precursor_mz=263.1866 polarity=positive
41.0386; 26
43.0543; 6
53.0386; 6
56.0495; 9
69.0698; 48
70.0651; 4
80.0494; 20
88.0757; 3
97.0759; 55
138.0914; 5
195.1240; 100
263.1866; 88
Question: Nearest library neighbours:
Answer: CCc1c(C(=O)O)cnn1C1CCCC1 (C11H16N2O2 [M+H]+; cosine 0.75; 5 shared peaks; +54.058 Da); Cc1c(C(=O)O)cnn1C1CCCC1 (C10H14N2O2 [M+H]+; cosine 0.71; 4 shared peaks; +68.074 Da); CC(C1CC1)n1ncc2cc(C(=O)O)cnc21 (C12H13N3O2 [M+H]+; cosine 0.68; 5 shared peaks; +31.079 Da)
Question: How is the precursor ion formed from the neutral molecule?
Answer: [M+H]+
Question: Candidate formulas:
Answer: C14H22N4O (-0.1 ppm), C14H30S2 (+1.6 ppm), C11H23FN4O2 (-4.5 ppm), C13H26O5 (+5.0 ppm)
Question: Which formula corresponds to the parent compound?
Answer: C14H22N4O
Question: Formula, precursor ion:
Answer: C14H23N4O+
Question: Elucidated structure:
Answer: CC1CC(n2nnc3c2CN(C(=O)C(C)C)CC3)C1
Question: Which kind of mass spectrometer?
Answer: Orbitrap ID-X
Question: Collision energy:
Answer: stepped or merged NCE 20/30/60
